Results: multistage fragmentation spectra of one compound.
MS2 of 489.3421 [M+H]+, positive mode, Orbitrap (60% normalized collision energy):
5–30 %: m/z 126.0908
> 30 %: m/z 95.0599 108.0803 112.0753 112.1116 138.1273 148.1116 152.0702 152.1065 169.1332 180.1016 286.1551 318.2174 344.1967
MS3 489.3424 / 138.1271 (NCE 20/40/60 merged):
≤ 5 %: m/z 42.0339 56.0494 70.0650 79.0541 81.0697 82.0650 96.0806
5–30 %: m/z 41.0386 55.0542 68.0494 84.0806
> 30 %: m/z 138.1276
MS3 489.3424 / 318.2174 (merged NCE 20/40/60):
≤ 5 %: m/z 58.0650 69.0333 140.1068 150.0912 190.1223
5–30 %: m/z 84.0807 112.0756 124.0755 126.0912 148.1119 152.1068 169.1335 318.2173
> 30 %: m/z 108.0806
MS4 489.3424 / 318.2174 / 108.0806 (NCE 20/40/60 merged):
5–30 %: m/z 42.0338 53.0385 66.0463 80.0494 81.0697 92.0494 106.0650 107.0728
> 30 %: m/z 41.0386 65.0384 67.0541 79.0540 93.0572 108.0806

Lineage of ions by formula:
C27H45N4O4+, minus C18H29N3O4 gives C9H16N+
C27H45N4O4+, minus C9H17NO2 gives C18H28N3O2+, minus C11H18N2O2 gives C7H10N+
{"formula": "C27H44N4O4", "smiles": "CCOC(=O)c1[nH]c(C)c(CCC(=O)N2CCCC(C(=O)NCCCN3CCCCCC3)C2)c1C"}
